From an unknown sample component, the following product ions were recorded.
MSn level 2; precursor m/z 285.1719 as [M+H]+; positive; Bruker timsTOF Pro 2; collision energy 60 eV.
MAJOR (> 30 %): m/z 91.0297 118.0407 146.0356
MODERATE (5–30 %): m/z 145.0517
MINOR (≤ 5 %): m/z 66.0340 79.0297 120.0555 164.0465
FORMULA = C16H20N4O
SMILES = C1CC1N(C(=O)c1cn2cccnc2n1)C1CCCCC1
